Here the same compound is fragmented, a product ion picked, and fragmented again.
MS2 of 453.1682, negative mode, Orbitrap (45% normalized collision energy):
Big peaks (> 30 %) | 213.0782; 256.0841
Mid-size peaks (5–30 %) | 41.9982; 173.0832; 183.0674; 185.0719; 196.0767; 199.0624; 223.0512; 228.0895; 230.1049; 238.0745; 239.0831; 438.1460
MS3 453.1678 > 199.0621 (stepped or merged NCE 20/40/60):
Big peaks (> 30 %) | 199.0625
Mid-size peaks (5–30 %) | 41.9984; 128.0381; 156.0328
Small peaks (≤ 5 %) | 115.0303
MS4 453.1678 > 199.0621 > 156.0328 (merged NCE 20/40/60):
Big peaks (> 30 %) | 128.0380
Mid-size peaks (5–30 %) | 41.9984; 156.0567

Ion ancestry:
C25H21N6O3- -(C15H14N2O2)-> C10H7N4O- -(CH3N2)-> C9H4N2O-
Ion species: [M-H]-. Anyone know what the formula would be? C25H22N6O3. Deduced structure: Cc1nc(-c2ccc(NC(=O)CN3C(=O)NC(C)(c4ccc5ccccc5c4)C3=O)cc2)n[nH]1.
